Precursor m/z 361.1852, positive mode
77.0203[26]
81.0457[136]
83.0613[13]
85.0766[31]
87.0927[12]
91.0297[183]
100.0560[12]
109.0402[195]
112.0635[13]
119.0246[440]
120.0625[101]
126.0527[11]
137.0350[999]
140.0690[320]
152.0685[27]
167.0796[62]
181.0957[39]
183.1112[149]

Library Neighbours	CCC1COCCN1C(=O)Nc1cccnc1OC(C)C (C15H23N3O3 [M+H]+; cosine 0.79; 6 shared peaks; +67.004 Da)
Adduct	[M+H]+
Formula	C16H23F3N4O2
Smiles	CC(C)Oc1ncccc1NC(=O)N1CCN(C(C)C(F)(F)F)CC1
Instrument	Bruker timsTOF Pro 2
Collision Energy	60 eV
Ccs	186.6
